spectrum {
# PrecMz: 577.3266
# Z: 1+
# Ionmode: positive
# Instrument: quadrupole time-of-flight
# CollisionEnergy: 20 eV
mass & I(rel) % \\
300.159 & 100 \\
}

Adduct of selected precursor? [2M+Na]+. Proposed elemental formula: C16H23NO3. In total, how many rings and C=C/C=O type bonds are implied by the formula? 6.
